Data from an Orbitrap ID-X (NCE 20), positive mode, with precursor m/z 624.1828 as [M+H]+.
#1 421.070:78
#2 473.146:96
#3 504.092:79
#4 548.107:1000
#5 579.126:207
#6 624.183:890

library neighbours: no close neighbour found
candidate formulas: C19H33F3N7O9PS (+0.8 ppm), C29H27F2N7O5S (-1.2 ppm), C26H36F2NO10PS (-1.7 ppm); 425 CHNOPSFCl formulas within 5 ppm
formula: C29H27F2N7O5S
precursor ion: C29H28F2N7O5S+
fragments: 579.126 C27H21F2N6O5S+
rdbe: 19
class: Benzenoids > Benzene and substituted derivatives > N-phenylureas
name: Relugolix
smiles: CONC(=O)Nc1ccc(-c2sc3c(c2CN(C)C)c(=O)n(-c2ccc(OC)nn2)c(=O)n3Cc2c(F)cccc2F)cc1
